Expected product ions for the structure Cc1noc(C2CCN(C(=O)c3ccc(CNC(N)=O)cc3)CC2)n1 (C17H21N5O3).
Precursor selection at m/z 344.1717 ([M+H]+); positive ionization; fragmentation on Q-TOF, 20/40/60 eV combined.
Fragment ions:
[
> 77.0392 | 3 = C6H5+
> 89.0391 | 10 = C7H5+
> 104.0498 | 8 = C7H6N+
> 132.0446 | 28 = C8H6NO+
> 160.0396 | 26 = C9H6NO2+
> 177.0665 | 100 = C9H9N2O2+
> 284.1399 | 3 = C16H18N3O2+
> 344.1724 | 10 = C17H22N5O3+
]
CCS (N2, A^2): 190.7
